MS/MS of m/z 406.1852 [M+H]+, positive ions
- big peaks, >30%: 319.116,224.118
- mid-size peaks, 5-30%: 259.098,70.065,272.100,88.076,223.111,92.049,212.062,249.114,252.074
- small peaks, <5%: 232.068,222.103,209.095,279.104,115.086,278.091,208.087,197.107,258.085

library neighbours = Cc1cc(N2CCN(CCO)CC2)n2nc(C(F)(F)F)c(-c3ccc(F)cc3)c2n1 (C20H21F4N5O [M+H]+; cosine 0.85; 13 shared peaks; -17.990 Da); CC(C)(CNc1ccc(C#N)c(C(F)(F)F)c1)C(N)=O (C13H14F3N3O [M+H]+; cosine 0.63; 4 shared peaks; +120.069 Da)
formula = C20H22F3N5O
precursor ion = C20H23F3N5O+
fragments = 319.116 C16H14F3N4+, 279.104 C16H12FN4+, 252.074 C12H9F3N3+, 249.114 C15H13N4+, 115.086 C5H11N2O+, 92.049 C6H6N+, 88.076 C4H10NO+, 70.065 C4H8N+
rdbe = 11
groups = alcohol, tertiary amine, benzene ring, piperazine, pyrazole, pyrimidine, trifluoromethyl
smiles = FC(F)(F)c1nn2c(N3CCN(CCO)CC3)cc(C)nc2c1-c1ccccc1
instrument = Orbitrap ID-X
collision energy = 60% (normalized)
